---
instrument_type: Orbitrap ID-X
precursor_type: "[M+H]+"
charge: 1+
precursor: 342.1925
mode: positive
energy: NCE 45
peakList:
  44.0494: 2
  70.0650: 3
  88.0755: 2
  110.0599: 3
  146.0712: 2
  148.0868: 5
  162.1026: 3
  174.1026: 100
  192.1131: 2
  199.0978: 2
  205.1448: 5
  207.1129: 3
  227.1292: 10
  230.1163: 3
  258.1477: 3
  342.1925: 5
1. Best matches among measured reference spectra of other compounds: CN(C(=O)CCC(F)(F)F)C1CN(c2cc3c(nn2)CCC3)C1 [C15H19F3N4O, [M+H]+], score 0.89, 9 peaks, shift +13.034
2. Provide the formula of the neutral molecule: C18H23N5O2
3. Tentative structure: Cc1noc(C)c1CC(=O)N(C)C1CN(c2cc3c(nn2)CCC3)C1
4. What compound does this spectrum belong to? N-(1-{5H,6H,7H-cyclopenta[c]pyridazin-3-yl}azetidin-3-yl)-2-(3,5-dimethyl-1,2-oxazol-4-yl)-N-methylacetamide
